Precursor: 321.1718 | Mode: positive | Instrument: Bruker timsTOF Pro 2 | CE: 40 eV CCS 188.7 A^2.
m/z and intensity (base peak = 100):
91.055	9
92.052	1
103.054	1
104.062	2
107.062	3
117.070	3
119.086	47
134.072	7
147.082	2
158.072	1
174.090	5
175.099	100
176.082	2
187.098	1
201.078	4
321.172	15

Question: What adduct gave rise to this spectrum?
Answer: [M+H]+
Question: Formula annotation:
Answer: C19H20N4O
Question: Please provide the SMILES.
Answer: CCc1ccc(CC(=O)Nc2cccc(-c3n[nH]c(C)n3)c2)cc1
Question: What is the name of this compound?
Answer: 2-(4-ethylphenyl)-N-[3-(5-methyl-1H-1,2,4-triazol-3-yl)phenyl]acetamide
